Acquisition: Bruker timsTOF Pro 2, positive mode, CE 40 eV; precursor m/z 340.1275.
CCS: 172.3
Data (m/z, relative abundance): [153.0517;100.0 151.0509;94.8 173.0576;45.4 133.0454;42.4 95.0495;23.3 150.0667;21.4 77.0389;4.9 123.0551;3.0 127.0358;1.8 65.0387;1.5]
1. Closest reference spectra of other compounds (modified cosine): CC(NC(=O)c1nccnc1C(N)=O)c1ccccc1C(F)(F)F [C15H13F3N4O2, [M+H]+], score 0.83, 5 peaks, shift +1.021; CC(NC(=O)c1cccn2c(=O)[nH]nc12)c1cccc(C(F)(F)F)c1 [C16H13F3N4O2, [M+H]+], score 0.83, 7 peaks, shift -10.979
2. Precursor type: [M+H]+
3. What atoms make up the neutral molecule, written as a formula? C16H16F3N3O2
4. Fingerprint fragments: 77.0389 = phenyl
5. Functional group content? amide; benzene ring; trifluoromethyl
6. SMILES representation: Cc1n[nH]c(=O)c(C(=O)NCCc2ccc(C(F)(F)F)cc2)c1C
